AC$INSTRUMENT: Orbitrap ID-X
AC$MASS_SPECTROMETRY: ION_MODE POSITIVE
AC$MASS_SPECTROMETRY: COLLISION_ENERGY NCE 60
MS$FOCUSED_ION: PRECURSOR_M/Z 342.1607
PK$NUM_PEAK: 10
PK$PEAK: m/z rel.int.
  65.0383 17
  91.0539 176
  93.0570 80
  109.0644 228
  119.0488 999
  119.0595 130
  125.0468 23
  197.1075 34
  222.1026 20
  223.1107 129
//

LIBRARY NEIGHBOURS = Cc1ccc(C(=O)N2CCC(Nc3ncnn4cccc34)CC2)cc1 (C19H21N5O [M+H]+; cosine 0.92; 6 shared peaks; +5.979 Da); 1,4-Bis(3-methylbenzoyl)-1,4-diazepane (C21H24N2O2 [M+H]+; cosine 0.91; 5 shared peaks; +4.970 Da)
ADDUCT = [M+H]+
NEUTRAL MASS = 341.1528
FORMULA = C22H19N3O
SMILES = Cc1cccc(C(=O)Nc2c(-c3ccccc3)nc3cc(C)ccn23)c1
NAME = 3-methyl-N-{7-methyl-2-phenylimidazo[1,2-a]pyridin-3-yl}benzamide
